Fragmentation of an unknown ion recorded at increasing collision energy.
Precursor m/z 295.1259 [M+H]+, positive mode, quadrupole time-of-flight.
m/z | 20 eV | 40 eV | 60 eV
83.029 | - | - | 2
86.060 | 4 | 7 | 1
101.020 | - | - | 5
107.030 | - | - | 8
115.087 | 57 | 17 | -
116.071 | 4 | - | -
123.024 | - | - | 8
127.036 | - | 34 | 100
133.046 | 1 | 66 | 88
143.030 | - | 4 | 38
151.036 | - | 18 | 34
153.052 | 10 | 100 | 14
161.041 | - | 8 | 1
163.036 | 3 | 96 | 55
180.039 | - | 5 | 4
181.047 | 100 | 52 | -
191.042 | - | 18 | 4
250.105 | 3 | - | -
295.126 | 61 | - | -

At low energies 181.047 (C10H7F2O+) dominates the spectrum; 127.036 (C7H5F2+) does so at high energies.
- Base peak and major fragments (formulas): 181.047 C10H7F2O+, 163.036 C10H5F2+, 153.052 C9H7F2+, 151.036 C9H5F2+, 127.036 C7H5F2+, 115.087 C5H11N2O+
- Neutral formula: C15H16F2N2O2
- Top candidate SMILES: CC1(C(N)=O)CN(C(=O)C2CC2c2ccc(F)cc2F)C1
